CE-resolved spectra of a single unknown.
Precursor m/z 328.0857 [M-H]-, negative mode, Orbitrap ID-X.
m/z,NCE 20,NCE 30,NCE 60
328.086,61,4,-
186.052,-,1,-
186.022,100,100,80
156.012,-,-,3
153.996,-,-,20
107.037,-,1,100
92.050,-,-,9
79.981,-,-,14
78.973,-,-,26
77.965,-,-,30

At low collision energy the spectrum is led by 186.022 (C7H8NO3S-); at high energy, 107.037 (C6H5NO-) takes over.
Fragments	186.022 C7H8NO3S-, 153.996 C6H4NO2S-, 107.037 C6H5NO-, 79.981 H2NO2S-, 78.973 HNO2S-, 77.965 NO2S-
Formula	C14H19NO6S
Smiles	COc1ccccc1S(=O)(=O)NCC1(C(=O)O)CCOCC1
